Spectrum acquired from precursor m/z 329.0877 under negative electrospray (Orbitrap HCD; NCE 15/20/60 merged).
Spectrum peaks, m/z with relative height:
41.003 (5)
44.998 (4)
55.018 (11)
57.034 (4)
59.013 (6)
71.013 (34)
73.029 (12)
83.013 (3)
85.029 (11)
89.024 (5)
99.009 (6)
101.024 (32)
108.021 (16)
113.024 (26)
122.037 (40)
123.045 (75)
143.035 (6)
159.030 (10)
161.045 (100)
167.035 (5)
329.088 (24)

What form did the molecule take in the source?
[M-H]-
Formulas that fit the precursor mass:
C16H15FN4OS (-0.3 ppm), C14H18O9 (-0.3 ppm), C12H20F2O6S (+0.3 ppm), C11H19FO10 (-3.8 ppm), C17H16FN2O2P (+4.9 ppm); 39 CHNOPSFCl formulas within 5 ppm
Neutral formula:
C14H18O9
Annotate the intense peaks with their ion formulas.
161.045 C6H9O5-, 123.045 C7H7O2-, 122.037 C7H6O2-, 113.024 C5H5O3-, 108.021 C6H4O2-, 101.024 C4H5O3-, 73.029 C3H5O2-, 71.013 C3H3O2-
NPClassifier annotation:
Shikimates and Phenylpropanoids > Phenolic acids (C6-C1) > Simple phenolic acids
Chemical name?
Phaseoloidin
Translate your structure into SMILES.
c1(CC(=O)O)cc(O)ccc1OC1OC(CO)C(O)C(O)C1O
The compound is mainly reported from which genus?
Entada
